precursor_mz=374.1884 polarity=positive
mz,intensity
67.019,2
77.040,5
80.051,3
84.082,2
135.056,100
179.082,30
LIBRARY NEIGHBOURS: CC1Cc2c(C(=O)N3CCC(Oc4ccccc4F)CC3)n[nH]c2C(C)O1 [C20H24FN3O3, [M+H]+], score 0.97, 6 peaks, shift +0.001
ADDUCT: [M+H]+
FORMULA: C20H24FN3O3
FRAGMENTS: 179.082 C9H11N2O2+
GROUPS: amide; benzene ring; piperidine; pyrazole; aryl fluoride
SMILES: CC1Cc2c(C(=O)N3CCC(Oc4ccc(F)cc4)CC3)n[nH]c2C(C)O1
INSTRUMENT: Bruker timsTOF Pro 2
COLLISION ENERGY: 60 eV
CCS: 194.9
